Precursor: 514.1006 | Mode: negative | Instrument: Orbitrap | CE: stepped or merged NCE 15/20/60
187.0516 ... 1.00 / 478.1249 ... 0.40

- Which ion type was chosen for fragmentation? [M+Cl]-
- Possible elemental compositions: C25H22FN3O4S (-0.6 ppm), C19H21F4N3O7 (-0.8 ppm), C18H19F2N9O3S (+2.6 ppm); 177 CHNOPSFCl formulas within 5 ppm
- Anyone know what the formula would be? C25H22FN3O4S
- Observed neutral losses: ClH (hydrogen chloride) to 478.1249
- Best-matching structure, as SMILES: c1ccc2c(c1)N(S(=O)(=O)c1ccc(F)c(C(=O)Nc3ccc4c(c3)CCC(=O)N4)c1)C(C)C2
